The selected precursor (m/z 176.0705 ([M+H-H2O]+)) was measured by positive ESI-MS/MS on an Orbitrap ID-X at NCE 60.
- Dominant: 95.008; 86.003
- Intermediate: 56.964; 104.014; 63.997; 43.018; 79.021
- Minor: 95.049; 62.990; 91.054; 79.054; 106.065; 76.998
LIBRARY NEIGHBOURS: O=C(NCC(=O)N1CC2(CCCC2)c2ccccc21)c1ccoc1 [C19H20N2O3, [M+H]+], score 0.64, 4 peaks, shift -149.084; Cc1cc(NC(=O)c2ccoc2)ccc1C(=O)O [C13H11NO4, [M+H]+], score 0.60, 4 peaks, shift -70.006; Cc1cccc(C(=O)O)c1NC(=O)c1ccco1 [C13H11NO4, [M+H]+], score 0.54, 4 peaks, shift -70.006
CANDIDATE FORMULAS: C10H11NO3 (-0.5 ppm), C8H13F2NS (+0.6 ppm), C5H12ClN5O (+3.9 ppm)
FORMULA: C10H11NO3
GROUPS: carboxylic acid; amide; benzene ring
SMILES: C(C)(=O)N(C)c1ccccc1C(=O)O
